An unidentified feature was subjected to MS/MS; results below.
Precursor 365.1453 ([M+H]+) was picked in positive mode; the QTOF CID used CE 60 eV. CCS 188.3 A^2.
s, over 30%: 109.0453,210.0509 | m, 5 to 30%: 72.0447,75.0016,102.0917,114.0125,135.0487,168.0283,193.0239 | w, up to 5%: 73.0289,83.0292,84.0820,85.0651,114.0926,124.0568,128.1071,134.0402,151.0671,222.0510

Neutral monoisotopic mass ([M+H]+): 365.1453 - 1.0073 = 364.1380 Da
Mass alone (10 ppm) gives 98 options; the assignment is C17H21FN4O2S, error +3.0 ppm, RDBE 9.
Subformula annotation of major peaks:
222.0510 C10H9FN3S+, loss of C7H13NO2
210.0509 C9H9FN3S+, loss of C8H13NO2
193.0239 C9H6FN2S+, loss of C8H16N2O2
128.1071 C7H14NO+, loss of C10H8FN3OS
114.0125 C3H4N3S+, loss of C14H18FNO2
109.0453 C7H6F+, loss of C10H16N4O2S; fluorobenzyl
102.0917 C5H12NO+, loss of C12H10FN3OS
85.0651 C5H9O+, loss of C12H13FN4OS
72.0447 C3H6NO+, loss of C14H16FN3OS
Fragment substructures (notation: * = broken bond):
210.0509 *Nc1nnc(Cc2cccc(F)c2)s1
193.0239 *c1nnc(Cc2cccc(F)c2)s1
128.1071 *CCNC(=O)C(C)(C)C
114.0125 *Cc1nnc(N*)s1
Final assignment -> N-[2-({5-[(3-fluorophenyl)methyl]-1,3,4-thiadiazol-2-yl}carbamoyl)ethyl]-2,2-dimethylpropanamide, C17H21FN4O2S, s1c(Cc2cccc(F)c2)nnc1NC(=O)CCNC(=O)C(C)(C)C
